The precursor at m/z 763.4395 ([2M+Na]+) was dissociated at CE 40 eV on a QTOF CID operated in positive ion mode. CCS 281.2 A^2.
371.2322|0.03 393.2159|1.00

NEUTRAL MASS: 370.2256
FORMULA: C22H30N2O3
FRAGMENTS: 393.2159 C22H30N2NaO3+
